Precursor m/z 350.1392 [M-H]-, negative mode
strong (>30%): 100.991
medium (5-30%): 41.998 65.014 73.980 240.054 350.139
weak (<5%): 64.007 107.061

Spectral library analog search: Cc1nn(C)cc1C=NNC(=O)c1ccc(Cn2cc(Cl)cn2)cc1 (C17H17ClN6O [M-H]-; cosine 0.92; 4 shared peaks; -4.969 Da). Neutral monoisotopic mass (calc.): 351.1462. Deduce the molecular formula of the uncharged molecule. C16H22ClN5O2. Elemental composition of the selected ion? C16H21ClN5O2-. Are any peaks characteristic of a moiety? 41.998 = cyanate. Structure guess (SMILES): Cc1cc(CC(=O)NC2CC(Cn3cc(Cl)cn3)CC2O)n(C)n1. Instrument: Orbitrap ID-X, MSn scans merged into one pseudo-MS2. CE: NCE 20/30/40/60 merged.
